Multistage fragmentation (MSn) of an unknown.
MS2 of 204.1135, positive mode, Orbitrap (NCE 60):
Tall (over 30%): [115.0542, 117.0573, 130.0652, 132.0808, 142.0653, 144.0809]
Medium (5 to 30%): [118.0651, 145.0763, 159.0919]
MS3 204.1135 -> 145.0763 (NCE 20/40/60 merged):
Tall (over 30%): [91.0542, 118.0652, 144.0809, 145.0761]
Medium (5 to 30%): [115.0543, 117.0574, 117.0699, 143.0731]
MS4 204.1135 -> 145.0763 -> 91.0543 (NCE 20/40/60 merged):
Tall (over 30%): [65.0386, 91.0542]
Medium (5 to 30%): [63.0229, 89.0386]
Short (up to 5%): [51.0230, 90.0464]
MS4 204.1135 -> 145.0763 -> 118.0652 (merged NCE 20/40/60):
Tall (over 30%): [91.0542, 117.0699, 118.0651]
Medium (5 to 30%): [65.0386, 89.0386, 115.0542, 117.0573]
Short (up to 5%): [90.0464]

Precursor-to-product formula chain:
C11H14N3O+ -(C2H5NO)-> C9H9N2+ -(C2H2N2)-> C7H7+
C11H14N3O+ -(C2H5NO)-> C9H9N2+ -(CHN)-> C8H8N+
- Anyone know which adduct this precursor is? [M+H]+
- Composition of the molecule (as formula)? C11H13N3O
- What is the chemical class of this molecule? Organoheterocyclic compounds > Indoles and derivatives > Tryptamines and derivatives
- Structure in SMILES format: NC(=O)C(N)Cc1c[nH]c2ccccc12
- What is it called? L-Tryptophanamide
